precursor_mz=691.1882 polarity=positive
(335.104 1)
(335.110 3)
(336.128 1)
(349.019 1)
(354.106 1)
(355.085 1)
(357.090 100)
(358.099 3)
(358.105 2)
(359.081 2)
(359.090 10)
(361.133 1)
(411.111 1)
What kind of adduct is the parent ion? [2M+Na]+. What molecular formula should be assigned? C16H18N2O4S. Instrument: Bruker timsTOF Pro 2. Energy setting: 20 eV. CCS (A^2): 251.0.
